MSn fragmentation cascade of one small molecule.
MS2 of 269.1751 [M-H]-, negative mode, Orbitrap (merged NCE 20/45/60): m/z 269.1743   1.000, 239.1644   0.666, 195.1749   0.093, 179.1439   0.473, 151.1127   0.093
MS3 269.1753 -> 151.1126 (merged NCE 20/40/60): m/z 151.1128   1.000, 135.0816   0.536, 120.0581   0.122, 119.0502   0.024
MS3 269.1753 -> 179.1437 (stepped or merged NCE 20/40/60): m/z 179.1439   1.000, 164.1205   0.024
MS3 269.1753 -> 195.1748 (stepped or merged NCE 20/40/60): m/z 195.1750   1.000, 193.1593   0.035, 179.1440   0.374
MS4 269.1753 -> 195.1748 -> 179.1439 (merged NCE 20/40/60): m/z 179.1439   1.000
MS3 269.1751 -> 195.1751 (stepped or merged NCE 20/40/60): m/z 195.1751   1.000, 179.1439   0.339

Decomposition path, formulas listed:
C15H25O4- -(C5H10O3)-> C10H15O-
C15H25O4- -(C3H6O3)-> C12H19O-
C15H25O4- -(C2H2O3)-> C13H23O- -(CH4)-> C12H19O-
formula: C15H26O4
smiles: CC1CCC2C(C)(C)CC(C)(CO)C2(O)C1C(=O)O
